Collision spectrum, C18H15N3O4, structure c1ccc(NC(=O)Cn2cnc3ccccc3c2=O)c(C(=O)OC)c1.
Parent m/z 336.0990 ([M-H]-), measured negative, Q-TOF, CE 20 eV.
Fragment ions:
145.0399=20
159.0558=95
159.0941=2
276.0775=11
304.0721=100
336.0982=67
